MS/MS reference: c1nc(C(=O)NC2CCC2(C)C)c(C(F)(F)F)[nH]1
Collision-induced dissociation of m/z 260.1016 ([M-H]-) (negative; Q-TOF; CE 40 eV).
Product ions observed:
w (up to 5%):
204.039 [C7H5F3N3O-]
m (5 to 30%):
135.017 [C4H2F3N2-] 164.026 [C7H3FN3O-] 184.033 [C7H4F2N3O-]
s (over 30%):
138.011 [C5HFN3O-]
